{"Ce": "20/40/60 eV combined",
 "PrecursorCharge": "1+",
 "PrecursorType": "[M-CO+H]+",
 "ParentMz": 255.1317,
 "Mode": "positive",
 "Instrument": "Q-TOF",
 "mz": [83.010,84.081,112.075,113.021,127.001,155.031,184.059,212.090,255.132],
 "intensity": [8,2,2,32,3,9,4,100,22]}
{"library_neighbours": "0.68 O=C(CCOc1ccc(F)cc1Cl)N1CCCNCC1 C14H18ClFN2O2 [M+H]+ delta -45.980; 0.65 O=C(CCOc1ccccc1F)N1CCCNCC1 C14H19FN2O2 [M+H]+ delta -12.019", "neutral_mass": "282.1191", "candidate_formulas": "C11H17F3N2O3 (+0.7 ppm), C12H21F2O3P (-1.1 ppm), C13H24ClFOS (-9.6 ppm); 26 CHNOPSFCl formulas within 10 ppm", "formula": "C11H17F3N2O3", "fragments": "212.090 C8H13F3NO2+, 184.059 C6H9F3NO2+, 155.031 C5H6F3O2+, 113.021 C3H4F3O+, 83.010 C2H2F3+", "smiles": "CC1C(=O)NCCCN1C(=O)CCOCC(F)(F)F"}
